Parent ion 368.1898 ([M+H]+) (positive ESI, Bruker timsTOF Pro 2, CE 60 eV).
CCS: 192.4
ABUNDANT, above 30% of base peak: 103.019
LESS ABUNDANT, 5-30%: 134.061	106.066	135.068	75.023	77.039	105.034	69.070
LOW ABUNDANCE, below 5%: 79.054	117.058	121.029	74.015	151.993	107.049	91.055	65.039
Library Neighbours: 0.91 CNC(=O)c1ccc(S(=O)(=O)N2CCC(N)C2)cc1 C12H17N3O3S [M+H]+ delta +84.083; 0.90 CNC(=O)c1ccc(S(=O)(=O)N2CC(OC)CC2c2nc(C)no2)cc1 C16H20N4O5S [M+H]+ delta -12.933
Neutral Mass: 367.1817
Formula: C19H29NO4S
Fragments: 135.068 C8H9NO+; 134.061 C8H8NO+; 106.066 C7H8N+; 103.019 C7H3O+; 75.023 C6H3+
Smiles: COCCS(=O)(=O)c1ccc(C(=O)N(C)C2CCC(C)(C)CC2)cc1
